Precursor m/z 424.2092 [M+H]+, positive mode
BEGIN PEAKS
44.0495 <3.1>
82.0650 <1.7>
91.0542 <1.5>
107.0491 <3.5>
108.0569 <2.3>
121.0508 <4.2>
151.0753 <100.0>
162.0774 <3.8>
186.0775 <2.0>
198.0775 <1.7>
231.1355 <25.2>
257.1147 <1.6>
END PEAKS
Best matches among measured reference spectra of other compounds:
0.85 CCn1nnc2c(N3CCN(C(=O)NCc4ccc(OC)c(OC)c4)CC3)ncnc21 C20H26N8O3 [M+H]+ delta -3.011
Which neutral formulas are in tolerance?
C21H25N7O3 (+0.1 ppm), C29H29NS (-0.3 ppm), C18H34FN3O3S2 (-1.5 ppm), C17H29F3N5O2P (+2.0 ppm), C29H26FNO (+4.9 ppm); 53 CHNOPSFCl formulas within 5 ppm
Composition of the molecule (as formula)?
C21H25N7O3
Are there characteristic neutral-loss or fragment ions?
107.0491 = hydroxybenzyl
2D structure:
COc1ccc(CNC(=O)N2CC3CN(c4ccc5nncn5n4)CC3C2)cc1OC
Which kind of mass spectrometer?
Orbitrap ID-X
CE:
NCE 60%
